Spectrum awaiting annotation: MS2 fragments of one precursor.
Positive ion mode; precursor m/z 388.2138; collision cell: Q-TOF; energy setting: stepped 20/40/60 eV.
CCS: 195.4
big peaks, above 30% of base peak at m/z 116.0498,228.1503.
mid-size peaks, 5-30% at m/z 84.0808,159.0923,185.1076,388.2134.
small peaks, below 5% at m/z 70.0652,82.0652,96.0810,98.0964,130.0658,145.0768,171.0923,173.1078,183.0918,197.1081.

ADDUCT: [M+H]+
FORMULA: C23H25N5O
SMILES: Cc1cccc(-c2noc(CN3CCCN(Cc4ccc(C#N)cc4)CC3)n2)c1
NAME: 4-[(4-{[3-(3-methylphenyl)-1,2,4-oxadiazol-5-yl]methyl}-1,4-diazepan-1-yl)methyl]benzonitrile
